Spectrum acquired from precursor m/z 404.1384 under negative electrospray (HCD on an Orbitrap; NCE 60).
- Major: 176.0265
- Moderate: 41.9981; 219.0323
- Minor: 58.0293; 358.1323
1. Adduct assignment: [M+HCOO]-
2. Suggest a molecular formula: C19H22ClN3O2
3. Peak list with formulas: 358.1323 C19H21ClN3O2-; 219.0323 C11H8ClN2O-; 176.0265 C10H7ClN-; 58.0293 C2H4NO-; 41.9981 CNO-
4. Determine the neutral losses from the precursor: CH2O2 (formic acid from the adduct) to 358.1323
5. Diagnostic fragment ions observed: 41.9981 = cyanate
6. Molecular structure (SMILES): CC(=O)NC1CCC(NC(=O)c2cc(-c3ccc(Cl)cc3)c[nH]2)CC1
